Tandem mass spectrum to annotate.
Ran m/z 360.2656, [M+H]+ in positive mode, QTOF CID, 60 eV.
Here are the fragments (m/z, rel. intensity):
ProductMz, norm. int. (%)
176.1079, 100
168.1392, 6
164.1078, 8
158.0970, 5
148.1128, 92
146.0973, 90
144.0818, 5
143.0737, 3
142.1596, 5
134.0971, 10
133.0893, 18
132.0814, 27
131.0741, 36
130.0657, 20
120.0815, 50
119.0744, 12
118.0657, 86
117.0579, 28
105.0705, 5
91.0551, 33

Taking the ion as [M+H]+, the neutral mass is 360.2656 - 1.0073 = 359.2583 Da.
14 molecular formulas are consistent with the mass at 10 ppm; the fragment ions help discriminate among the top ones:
C21H33N3O2 +2.9 ppm, 98%
C16H31F2N7 -7.2 ppm, 39%
C14H30FN9O +7.2 ppm, 42%
C26H33N -8.3 ppm, 80%
Evidence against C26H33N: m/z 176.1079 is matched only by C11H14NO+ from C21H33N3O2.
We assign C21H33N3O2, which fits the MS/MS peaks best (+2.9 ppm; RDBE = 7).
Reading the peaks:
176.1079 C11H14NO+, loss of C10H20N2O
148.1128 C10H14N+, loss of C11H20N2O2
146.0973 C10H12N+, loss of C11H22N2O2
132.0814 C9H10N+, loss of C12H24N2O2
131.0741 C9H9N+, loss of C12H25N2O2
120.0815 C8H10N+, loss of C13H24N2O2
118.0657 C8H8N+, loss of C13H26N2O2
117.0579 C8H7N+, loss of C13H27N2O2
91.0551 C7H7+, loss of C14H27N3O2; benzyl/tropylium
Fragment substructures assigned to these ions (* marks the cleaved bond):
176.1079 *Cc1ccccc1N1CCOCC1
91.0551 *Cc1ccccc1*
Answer: C21H33N3O2, CC(C)(C)C1CCN(C(=O)NCc2ccccc2N2CCOCC2)CC1
